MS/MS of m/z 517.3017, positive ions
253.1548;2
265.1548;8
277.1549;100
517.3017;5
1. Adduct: [M+H]+
2. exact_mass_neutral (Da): 516.2948
3. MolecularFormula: C27H40N4O6
4. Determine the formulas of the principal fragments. 277.1549 C15H21N2O3+; 265.1548 C14H21N2O3+
5. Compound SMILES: CCCCN1C(=O)C(=CC=CC2C(=O)N(CCCC)C(=O)N(CCCC)C2=O)C(=O)N(CCCC)C1=O
6. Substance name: DiBAC4(3)
7. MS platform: Orbitrap ID-X
8. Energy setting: 20% (normalized)
